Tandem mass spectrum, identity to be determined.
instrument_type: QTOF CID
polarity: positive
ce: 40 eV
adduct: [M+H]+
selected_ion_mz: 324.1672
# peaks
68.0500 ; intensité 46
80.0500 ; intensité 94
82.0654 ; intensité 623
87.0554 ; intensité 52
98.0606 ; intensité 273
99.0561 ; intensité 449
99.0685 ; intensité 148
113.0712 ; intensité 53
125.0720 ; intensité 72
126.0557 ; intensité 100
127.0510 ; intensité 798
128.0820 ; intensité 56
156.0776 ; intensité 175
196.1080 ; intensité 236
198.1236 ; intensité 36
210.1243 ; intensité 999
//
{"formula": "C14H21N5O4", "smiles": "CCn1cc(OC2CN(CC(=O)N3CCNC3=O)CC2O)cn1"}
